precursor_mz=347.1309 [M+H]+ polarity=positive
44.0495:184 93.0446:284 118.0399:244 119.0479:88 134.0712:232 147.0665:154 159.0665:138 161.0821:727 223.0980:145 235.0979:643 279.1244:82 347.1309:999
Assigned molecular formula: C17H16F2N4O2
Precursor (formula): C17H17F2N4O2+
Main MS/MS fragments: 235.0979 C14H11N4+; 161.0821 C8H9N4+; 147.0665 C7H7N4+; 118.0399 C6H4N3+; 44.0495 C2H6N+
Total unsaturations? 11
Identify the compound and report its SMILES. FC(F)Oc1cccc(C2CN(c3ncnc4[nH]ccc34)CCO2)c1
MS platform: Orbitrap ID-X
CE: NCE 20/45/60 merged
